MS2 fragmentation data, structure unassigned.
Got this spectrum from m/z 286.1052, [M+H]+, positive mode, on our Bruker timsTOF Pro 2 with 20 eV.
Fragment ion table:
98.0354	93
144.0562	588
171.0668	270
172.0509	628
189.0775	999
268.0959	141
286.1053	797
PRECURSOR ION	C12H12N7O2+
FRAGMENTS	268.0959 C12H10N7O+; 189.0775 C9H9N4O+; 172.0509 C9H6N3O+; 171.0668 C9H7N4+; 144.0562 C8H6N3+; 98.0354 C3H4N3O+
NEUTRAL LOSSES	H2O (water) to 268.0959
FORMULA	C12H11N7O2
RDBE	11
SMILES	O=C(NCc1n[nH]c(=O)[nH]1)c1cccc(-n2cccn2)n1
